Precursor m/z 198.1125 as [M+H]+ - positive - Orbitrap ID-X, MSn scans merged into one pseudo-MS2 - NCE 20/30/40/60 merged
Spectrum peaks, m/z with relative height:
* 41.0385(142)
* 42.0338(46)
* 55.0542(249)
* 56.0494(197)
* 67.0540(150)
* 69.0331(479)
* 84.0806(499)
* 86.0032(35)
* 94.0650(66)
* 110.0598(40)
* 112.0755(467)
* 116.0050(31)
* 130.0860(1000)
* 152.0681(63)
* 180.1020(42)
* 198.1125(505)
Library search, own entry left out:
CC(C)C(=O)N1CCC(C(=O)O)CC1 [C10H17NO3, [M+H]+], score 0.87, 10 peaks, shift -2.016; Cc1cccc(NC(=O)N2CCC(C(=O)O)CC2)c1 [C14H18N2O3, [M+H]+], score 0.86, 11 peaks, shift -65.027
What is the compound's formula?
C10H15NO3
Ion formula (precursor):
C10H16NO3+
Assign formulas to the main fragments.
130.0860 C6H12NO2+, 84.0806 C5H10N+, 69.0331 C4H5O+
Single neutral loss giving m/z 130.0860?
C4H4O
Key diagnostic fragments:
84.0806 = tetrahydropyridinium (piperidine type)
Proposed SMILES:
O=C(O)C1CCN(C(=O)C2CC2)CC1
